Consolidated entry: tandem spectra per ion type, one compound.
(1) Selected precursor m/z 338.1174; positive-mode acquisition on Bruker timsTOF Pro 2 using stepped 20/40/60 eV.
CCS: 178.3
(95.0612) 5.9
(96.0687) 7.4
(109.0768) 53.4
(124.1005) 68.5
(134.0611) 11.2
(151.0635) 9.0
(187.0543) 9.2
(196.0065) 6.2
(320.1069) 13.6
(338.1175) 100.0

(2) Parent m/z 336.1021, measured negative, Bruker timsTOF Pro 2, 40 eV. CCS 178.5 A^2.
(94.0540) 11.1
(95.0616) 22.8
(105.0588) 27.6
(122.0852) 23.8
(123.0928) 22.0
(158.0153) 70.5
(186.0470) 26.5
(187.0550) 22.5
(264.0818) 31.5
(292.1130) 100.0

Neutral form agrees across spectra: 337.1101 from 338.1174 as [M+H]+, 337.1094 from 336.1021 as [M-H]-.
{"formula": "C15H19N3O4S", "fragments": "from the [M-H]- precursor, 292.1130 C14H18N3O2S-, 264.0818 C12H14N3O2S-, 186.0470 C7H10N2O2S-, 158.0153 C5H6N2O2S-, 105.0588 C7H7N-", "smiles": "CCn1nc(C)c(S(=O)(=O)Nc2ccc(C(=O)O)c(C)c2)c1C"}
